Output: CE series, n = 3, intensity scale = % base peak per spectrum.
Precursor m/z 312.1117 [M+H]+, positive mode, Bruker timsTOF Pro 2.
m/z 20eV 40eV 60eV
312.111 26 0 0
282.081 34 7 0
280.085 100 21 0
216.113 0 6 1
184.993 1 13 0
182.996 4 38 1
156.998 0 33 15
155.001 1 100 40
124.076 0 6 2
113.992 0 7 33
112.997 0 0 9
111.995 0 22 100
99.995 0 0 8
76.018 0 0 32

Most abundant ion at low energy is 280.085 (C13H15ClN3O2+); at high energy it is 111.995 (C5H3ClN+).
FORMULA: C14H18ClN3O3
SMILES: COCC1CCCCN1C(=O)c1ncc(C(N)=O)cc1Cl
